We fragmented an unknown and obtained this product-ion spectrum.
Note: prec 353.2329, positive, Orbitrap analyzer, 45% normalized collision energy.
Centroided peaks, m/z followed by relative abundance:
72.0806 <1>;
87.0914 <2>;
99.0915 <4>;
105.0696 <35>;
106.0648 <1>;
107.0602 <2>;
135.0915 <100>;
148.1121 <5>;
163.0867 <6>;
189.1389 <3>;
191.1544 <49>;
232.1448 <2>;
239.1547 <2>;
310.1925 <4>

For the [M+H]+ case the neutral comes to 353.2329 - 1.0073 = 352.2256 Da.
Accurate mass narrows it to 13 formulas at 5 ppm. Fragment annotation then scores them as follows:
C21H36S2 -0.6 ppm, 16%
C11H26F2N10O -0.8 ppm, 29%
C21H28N4O -2.0 ppm, 100%
C14H25FN10 +2.4 ppm, 94%
Evidence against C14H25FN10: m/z 163.0867 is matched only by C9H11N2O+ from C21H28N4O.
C21H28N4O is favoured by the fragmentation data (-2.0 ppm; RDBE 10).
Subformula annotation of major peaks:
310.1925 C19H24N3O+, loss of C2H5N
191.1544 C12H19N2+, loss of C9H10N2O
163.0867 C9H11N2O+, loss of C12H18N2
148.1121 C10H14N+, loss of C11H15N3O
135.0915 C8H11N2+, loss of C13H18N2O
105.0696 C8H9+, loss of C13H20N4O
99.0915 C5H11N2+, loss of C16H18N2O
Observed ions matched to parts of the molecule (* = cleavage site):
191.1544 *N1CCN(CCc2ccccc2)CC1
163.0867 *C(=O)Cc1cnn2c1CCCC2
135.0915 *Cc1cnn2c1CCCC2
105.0696 *CCc1ccccc1
The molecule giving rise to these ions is O=C(Cc1cnn2c1CCCC2)N1CCN(CCc2ccccc2)CC1 (C21H28N4O).
